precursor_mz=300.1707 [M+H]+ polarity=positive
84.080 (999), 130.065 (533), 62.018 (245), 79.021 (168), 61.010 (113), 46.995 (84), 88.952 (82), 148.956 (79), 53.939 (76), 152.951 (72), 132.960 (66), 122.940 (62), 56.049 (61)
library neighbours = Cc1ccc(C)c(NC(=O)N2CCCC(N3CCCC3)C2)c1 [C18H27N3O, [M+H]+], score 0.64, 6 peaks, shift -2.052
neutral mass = 299.1634
formula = C17H21N3O2
instrument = Orbitrap ID-X
collision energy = NCE 60%
